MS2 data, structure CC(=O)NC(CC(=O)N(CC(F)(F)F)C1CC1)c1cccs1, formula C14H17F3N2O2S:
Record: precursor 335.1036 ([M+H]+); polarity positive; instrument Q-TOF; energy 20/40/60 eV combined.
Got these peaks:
MZ & height \\
109.0108 & 186 \\
112.0216 & 278 \\
137.0058 & 547 \\
154.0326 & 179 \\
166.0476 & 999 \\
234.0562 & 780 \\
248.0350 & 367 \\
276.0669 & 290 \\
Collision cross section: 170.3
